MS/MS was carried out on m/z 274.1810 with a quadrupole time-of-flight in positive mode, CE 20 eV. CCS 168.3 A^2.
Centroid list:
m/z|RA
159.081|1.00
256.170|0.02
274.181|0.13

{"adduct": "[M+H]+", "candidate_formulas": "C17H23NO2 (+3.1 ppm), C7H21F2N7O2 (+4.6 ppm), C12H24ClN5 (+6.2 ppm), C12H23F4NO (+7.9 ppm); 8 CHNOPSFCl formulas within 10 ppm", "formula": "C17H23NO2", "fragments": "159.081 C11H11O+", "groups": "amide; alcohol; benzene ring", "smiles": "Cc1ccc(C(=O)NCC(CO)C2CC2)c2c1CCC2"}
